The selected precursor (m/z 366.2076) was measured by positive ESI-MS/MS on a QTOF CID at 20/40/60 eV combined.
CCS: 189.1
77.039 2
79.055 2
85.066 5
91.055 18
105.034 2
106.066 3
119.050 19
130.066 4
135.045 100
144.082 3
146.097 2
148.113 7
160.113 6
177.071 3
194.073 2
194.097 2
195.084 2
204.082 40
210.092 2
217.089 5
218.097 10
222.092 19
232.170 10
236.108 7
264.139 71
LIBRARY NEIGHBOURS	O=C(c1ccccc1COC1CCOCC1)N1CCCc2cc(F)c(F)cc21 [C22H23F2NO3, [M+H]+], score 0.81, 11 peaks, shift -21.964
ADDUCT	[M+H]+
CANDIDATE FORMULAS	C17H29F2NO5 (-2.9 ppm), C23H27NO3 (+3.4 ppm), C12H27N7O6 (-5.4 ppm), C18H25F2N5O (-6.6 ppm), C13H31N7OS2 (-7.7 ppm); 38 CHNOPSFCl formulas within 10 ppm
FORMULA	C23H27NO3
FRAGMENTS	264.139 C18H18NO+; 232.170 C15H22NO+; 222.092 C15H12NO+; 218.097 C16H12N+; 204.082 C15H10N+; 135.045 C8H7O2+; 119.050 C8H7O+; 91.055 C7H7+
SMILES	CC1CCN(C(=O)c2ccccc2COC2CCOCC2)c2ccccc21
